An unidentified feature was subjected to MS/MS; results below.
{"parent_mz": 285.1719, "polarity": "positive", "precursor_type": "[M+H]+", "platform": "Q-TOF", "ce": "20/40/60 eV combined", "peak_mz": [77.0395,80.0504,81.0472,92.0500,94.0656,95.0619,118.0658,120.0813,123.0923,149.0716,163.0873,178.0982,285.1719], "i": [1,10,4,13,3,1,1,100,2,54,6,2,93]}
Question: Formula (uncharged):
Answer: C16H20N4O
Question: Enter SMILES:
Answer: Cc1cccnc1CCNC(=O)c1cc(C2CC2)n(C)n1
